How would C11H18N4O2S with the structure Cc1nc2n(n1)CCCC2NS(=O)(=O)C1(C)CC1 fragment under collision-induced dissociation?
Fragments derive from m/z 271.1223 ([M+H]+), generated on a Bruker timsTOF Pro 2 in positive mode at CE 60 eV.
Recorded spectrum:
dominant [above 30% of base peak]: 84.0561 123.0668 124.0873 136.0871. intermediate [5-30%]: 68.0494 69.0449 96.0559 97.0630 98.0588 108.0820 111.0668 134.0719 151.0988. minor [below 5%]: 78.0342 81.0445 82.0414 93.0584 95.9915 103.0201 113.0196.
